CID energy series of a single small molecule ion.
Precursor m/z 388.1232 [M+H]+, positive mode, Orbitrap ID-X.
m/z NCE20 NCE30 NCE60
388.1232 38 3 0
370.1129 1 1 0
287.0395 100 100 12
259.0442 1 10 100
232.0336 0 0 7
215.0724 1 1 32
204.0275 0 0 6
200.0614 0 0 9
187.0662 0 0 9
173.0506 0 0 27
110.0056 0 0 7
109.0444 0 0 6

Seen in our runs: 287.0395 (C13H8FN4OS+) tops the low-energy scan, 259.0442 (C12H8FN4S+) tops the high-energy scan.
Fragments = 287.0395 C13H8FN4OS+, 259.0442 C12H8FN4S+, 215.0724 C11H8FN4+
Formula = C18H18FN5O2S
Smiles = O=C(CSc1nnc2ccc(-c3ccc(F)cc3)nn12)NCC1CCCO1
Name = 2-{[6-(4-fluorophenyl)-[1,2,4]triazolo[4,3-b]pyridazin-3-yl]sulfanyl}-N-[(oxolan-2-yl)methyl]acetamide
